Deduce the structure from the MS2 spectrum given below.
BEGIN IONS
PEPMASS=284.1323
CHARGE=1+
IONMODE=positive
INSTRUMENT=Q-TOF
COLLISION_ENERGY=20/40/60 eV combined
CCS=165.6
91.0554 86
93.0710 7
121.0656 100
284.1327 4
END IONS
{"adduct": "[M+H]+", "formula": "C14H21NO3S", "smiles": "COc1ccccc1CNCC1CCS(=O)(=O)CC1", "name": "4-({[(2-methoxyphenyl)methyl]amino}methyl)-1lambda6-thiane-1,1-dione"}
